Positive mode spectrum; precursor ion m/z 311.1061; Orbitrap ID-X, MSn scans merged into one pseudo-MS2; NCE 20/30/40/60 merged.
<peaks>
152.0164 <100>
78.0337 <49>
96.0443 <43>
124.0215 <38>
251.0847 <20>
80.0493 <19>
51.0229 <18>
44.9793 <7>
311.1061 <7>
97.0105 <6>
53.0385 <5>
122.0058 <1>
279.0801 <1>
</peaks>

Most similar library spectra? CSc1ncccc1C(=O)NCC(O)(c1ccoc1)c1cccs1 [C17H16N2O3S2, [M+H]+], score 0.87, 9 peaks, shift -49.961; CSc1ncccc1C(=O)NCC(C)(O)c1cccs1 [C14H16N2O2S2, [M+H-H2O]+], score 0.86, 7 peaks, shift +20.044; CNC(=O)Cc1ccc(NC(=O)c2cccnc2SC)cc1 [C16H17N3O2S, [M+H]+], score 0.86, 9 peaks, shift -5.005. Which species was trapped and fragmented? [M+H]+. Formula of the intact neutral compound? C14H18N2O4S. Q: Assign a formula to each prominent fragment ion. 152.0164 C7H6NOS+; 96.0443 C5H6NO+; 78.0337 C5H4N+. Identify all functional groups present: ester; amide; methoxy; thioether; pyridine; pyrrolidine. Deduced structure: c1ccc(C(=O)N2CC(OC)CC2C(=O)OC)c(SC)n1.
